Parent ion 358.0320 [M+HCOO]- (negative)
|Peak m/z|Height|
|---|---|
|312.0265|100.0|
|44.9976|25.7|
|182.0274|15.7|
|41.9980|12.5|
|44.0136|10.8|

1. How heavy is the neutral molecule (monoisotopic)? 313.0340
2. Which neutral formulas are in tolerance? C14H13ClFNO2S (-0.5 ppm), C8H13Cl2N5O4 (-2.1 ppm), C17H12ClNOS (+3.1 ppm), C10H11F3NO5P (+3.5 ppm), C8H8F4N5O2P (-4.4 ppm); 39 CHNOPSFCl formulas within 5 ppm
3. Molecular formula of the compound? C14H13ClFNO2S
4. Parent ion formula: C15H14ClFNO4S-
5. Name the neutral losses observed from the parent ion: CH2O2 (formic acid from the adduct) to 312.0265
6. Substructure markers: 41.9980 = cyanate
7. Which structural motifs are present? amide, alcohol, benzene ring, thiophene, aryl fluoride, aryl chloride
8. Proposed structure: O=C(NCCC(O)c1cccs1)c1c(F)cccc1Cl
9. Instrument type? Orbitrap ID-X
10. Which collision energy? NCE 15%
